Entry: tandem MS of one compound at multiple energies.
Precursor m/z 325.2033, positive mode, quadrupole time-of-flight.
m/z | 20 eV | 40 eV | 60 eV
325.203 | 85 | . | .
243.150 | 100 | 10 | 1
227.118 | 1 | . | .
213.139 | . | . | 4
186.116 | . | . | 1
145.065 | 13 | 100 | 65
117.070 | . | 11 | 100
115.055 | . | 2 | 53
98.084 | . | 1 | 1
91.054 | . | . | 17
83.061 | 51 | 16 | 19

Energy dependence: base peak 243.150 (C15H19N2O+) at low CE -> 117.070 (C9H9+) at high CE.
{"adduct": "[M+H]+", "fragments": "243.150 C15H19N2O+, 145.065 C10H9O+, 117.070 C9H9+, 115.055 C9H7+, 91.054 C7H7+, 83.061 C4H7N2+", "formula": "C19H24N4O", "smiles": "CN1CCN(C(=O)c2cccc3c2CCC3)CC1c1nccn1C"}
